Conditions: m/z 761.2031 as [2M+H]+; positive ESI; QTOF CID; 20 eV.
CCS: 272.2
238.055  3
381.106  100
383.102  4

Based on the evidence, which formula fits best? C16H20N4O3S2
